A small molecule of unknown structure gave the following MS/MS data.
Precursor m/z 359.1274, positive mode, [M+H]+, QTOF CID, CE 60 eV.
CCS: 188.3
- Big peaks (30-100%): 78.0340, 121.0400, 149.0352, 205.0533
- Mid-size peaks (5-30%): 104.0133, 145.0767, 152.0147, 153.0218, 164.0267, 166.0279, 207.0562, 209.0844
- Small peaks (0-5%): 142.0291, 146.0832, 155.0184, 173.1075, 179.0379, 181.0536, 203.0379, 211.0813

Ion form [M+H]+; neutral M computed as 359.1274 - 1.0073 = 358.1201.
Accurate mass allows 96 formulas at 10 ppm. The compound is C18H19ClN4O2 (+1.3 ppm, 11 rings plus double bonds).
Interpretation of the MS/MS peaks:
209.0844 C11H14ClN2+, loss of C7H6N2O2
205.0533 C11H10ClN2+, loss of C7H10N2O2
164.0267 C9H7ClN+, loss of C9H13N3O2
153.0218 C7H6ClN2+, loss of C11H14N2O2
149.0352 C7H5N2O2+, loss of C11H15ClN2
145.0767 C9H9N2+, loss of C9H11ClN2O2
121.0400 C6H5N2O+, loss of C12H15ClN2O
104.0133 C6H2NO+, loss of C12H18ClN3O
78.0340 C5H4N+, loss of C13H16ClN3O2
Rough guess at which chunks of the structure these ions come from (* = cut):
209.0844 *Nc1cc(Cl)ccc1N1CCCCC1
149.0352 *C(=O)c1ccc(C(N)=O)nc1
121.0400 *c1ccc(C(N)=O)nc1
78.0340 *c1ccc(*)nc1
Structure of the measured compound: N5-[5-chloro-2-(piperidin-1-yl)phenyl]pyridine-2,5-dicarboxamide, C18H19ClN4O2, C1CCN(c2ccc(Cl)cc2NC(=O)c2ccc(C(N)=O)nc2)CC1.
